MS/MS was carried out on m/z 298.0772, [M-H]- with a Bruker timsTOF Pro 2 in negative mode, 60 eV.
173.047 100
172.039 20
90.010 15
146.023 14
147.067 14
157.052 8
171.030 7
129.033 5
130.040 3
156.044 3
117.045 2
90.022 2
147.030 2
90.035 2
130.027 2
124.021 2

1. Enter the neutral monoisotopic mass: 299.0841
2. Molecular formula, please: C14H13N5OS
3. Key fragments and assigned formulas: 173.047 C8H5N4O-; 146.023 C6H2N4O-; 90.010 C4N3-
4. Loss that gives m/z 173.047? C6H7NS
5. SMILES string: C1(c2nc(C(=O)Nc3[nH]nc(C4CC4)c3C#N)cs2)CC1
6. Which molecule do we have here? N-(4-cyano-3-cyclopropyl-1H-pyrazol-5-yl)-2-cyclopropyl-1,3-thiazole-4-carboxamide
